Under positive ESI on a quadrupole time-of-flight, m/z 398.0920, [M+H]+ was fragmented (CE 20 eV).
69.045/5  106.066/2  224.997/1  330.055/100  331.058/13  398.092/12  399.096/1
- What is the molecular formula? C18H15N5O4S
- From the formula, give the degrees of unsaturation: 14
- Any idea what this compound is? N-{4-[(1H-imidazol-1-yl)methyl]phenyl}-2,4-dioxo-1,2,3,4-tetrahydroquinazoline-6-sulfonamide
- Top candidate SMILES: O=c1[nH]c(=O)c2cc(S(=O)(=O)Nc3ccc(Cn4ccnc4)cc3)ccc2[nH]1
